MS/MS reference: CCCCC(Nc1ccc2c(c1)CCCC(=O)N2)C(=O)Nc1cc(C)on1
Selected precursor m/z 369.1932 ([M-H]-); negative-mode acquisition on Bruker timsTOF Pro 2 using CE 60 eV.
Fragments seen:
m/e  Relative  ion
67.032  9.6  C3H3N2-
82.017  43.7  C3H2N2O-
96.035  6.9  C4H4N2O-
97.042  100.0  C4H5N2O-
109.078  2.8  C6H9N2-
119.062  2.4  C7H7N2-
134.045  2.3
143.061  4.0
154.098  4.1
156.055  2.8
156.067  2.7
160.079  3.9  C10H10NO-
166.098  3.0
185.074  3.8  C11H9N2O-
199.090  2.1  C12H11N2O-
200.085  22.2  C11H10N3O-
214.096  4.6
243.150  7.1
254.097  3.3
Collision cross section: 205.7
